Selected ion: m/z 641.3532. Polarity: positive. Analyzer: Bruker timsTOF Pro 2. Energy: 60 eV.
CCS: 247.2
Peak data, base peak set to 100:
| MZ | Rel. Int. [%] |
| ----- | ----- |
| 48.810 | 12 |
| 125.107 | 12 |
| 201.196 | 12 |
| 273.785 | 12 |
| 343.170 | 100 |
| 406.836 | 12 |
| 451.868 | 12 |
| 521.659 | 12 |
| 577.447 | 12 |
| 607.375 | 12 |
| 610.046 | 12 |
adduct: [2M+H]+
neutral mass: 320.1736
formula: C17H24N2O4
fragments: 125.107 C7H13N2+
groups: urea, benzene ring
smiles: O=C(NCCCC1CCCCO1)NCc1ccc2c(c1)OCO2
